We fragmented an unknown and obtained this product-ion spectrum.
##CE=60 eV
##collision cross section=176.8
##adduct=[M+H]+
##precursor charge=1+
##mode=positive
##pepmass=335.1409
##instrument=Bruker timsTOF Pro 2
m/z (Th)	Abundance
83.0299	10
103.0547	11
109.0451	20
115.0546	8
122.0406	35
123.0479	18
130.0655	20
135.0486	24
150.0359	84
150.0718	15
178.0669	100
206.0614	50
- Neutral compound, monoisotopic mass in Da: 334.1329
- Formula, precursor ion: C17H20FN2O4+
- Annotated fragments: 206.0614 C11H9FNO2+, 178.0669 C10H9FNO+, 150.0359 C8H5FNO+
- Can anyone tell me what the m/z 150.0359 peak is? C8H5FNO+
- Lost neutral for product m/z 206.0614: C6H11NO2
- Any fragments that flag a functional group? 109.0451 = fluorobenzyl
- Determine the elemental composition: C17H19FN2O4
- Count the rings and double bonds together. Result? 9
- Key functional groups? carboxylic acid, amide, lactam, benzene ring, aryl fluoride
- Elucidated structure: CC(NC(=O)c1cc(N2CCCC2=O)ccc1F)(C(=O)O)C1CC1
